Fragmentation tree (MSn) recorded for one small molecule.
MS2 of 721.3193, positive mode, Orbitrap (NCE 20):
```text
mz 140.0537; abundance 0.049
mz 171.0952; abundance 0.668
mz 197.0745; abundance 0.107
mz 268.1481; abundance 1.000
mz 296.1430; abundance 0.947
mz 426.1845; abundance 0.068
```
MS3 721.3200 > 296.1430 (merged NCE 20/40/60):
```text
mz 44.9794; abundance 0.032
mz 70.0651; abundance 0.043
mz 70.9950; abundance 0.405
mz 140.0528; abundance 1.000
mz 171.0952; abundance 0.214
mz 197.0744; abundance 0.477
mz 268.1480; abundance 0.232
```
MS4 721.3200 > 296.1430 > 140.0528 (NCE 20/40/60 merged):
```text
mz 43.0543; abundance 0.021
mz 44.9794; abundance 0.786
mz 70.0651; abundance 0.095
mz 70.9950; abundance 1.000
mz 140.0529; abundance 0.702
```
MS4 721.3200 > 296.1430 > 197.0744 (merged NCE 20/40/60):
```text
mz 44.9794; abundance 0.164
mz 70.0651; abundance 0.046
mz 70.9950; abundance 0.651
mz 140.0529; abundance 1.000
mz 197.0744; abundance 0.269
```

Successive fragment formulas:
C37H49N6O5S2+ -(C23H27N3O3S)-> C14H22N3O2S+ -(C7H12N2O2)-> C7H10NS+
C37H49N6O5S2+ -(C23H27N3O3S)-> C14H22N3O2S+ -(C5H9NO)-> C9H13N2OS+
1. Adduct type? [M+H]+
2. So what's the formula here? C37H48N6O5S2
3. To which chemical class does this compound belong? Amino acids, peptides, and analogues
4. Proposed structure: c1ncc(COC(=O)NC(Cc2ccccc2)C(O)CC(Cc2ccccc2)NC(=O)C(NC(=O)N(C)Cc2csc(C(C)C)n2)C(C)C)s1
5. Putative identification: ritonavir
